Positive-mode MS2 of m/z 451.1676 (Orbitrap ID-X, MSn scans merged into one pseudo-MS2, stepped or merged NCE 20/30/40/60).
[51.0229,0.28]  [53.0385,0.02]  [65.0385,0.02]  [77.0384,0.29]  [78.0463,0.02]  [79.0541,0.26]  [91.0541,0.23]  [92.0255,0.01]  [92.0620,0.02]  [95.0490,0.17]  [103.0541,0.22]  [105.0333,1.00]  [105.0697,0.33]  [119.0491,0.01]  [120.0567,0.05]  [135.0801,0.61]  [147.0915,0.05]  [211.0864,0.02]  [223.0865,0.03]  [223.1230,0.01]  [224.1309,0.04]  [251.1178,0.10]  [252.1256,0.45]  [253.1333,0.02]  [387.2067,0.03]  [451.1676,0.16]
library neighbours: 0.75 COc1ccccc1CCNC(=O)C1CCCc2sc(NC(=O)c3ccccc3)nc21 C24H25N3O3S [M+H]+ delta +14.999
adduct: [M+H]+
neutral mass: 450.1613
formula: C25H26N2O4S
diagnostic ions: 105.0333 = benzoyl, 91.0541 = benzyl/tropylium, 77.0384 = phenyl
smiles: COc1ccc(CCS(=O)(=O)Nc2ccc3c(c2)N(C(=O)c2ccccc2)CCC3)cc1
